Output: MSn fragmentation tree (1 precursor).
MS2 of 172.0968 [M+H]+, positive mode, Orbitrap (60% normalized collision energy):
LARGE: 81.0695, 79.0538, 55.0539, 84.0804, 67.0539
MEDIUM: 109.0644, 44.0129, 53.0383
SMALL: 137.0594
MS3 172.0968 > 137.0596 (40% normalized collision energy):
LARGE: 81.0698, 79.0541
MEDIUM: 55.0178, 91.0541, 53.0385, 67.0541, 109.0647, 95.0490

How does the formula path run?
C8H14NO3+ -(H5NO)-> C8H9O2+
1. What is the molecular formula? C8H13NO3
2. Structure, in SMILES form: CC1(CCC(=O)O)CCC(=O)N1
3. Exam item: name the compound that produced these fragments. 3-(2-methyl-5-oxopyrrolidin-2-yl)propanoic acid
